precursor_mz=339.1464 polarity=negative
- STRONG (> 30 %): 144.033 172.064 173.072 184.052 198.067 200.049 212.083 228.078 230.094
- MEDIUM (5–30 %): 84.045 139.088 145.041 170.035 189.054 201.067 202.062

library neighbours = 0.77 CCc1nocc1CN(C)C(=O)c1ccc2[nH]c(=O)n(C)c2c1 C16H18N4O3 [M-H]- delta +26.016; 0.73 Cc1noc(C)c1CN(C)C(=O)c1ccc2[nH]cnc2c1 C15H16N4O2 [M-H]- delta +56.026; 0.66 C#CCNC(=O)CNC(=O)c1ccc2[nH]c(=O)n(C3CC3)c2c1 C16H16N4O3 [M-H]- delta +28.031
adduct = [M-H]-
neutral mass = 340.1535
formula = C18H20N4O3
fragments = 228.078 C12H10N3O2-; 212.083 C12H10N3O-; 198.067 C11H8N3O-; 173.072 C10H9N2O-; 172.064 C10H8N2O-
smiles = CCc1nocc1CN(C)C(=O)c1ccc2[nH]c(=O)n(C3CC3)c2c1
instrument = Bruker timsTOF Pro 2
collision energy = 40 eV
ccs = 266.8
